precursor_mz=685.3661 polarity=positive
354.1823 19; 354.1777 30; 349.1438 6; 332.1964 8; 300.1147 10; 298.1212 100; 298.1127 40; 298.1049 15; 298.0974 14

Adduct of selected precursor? [2M+Na]+. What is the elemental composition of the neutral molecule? C18H25N3O3. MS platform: Bruker timsTOF Pro 2. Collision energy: 40 eV. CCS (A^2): 259.8.
